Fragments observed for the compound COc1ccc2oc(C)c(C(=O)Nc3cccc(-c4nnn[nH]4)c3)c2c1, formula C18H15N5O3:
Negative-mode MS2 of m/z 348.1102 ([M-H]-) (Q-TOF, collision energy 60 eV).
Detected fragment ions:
 m/z (Th)       int
  146.037       100
  248.073        66
  234.058        57
  121.029        57
  231.069        56
  258.056        54
  232.077        47
   93.035        46
  233.053        46
  220.078        41
  156.045        41
  260.075        32
  276.067        31
  103.043        30
  259.064        29
  247.065        29
  148.016        28
  194.060        26
  275.059        26
  235.041        25
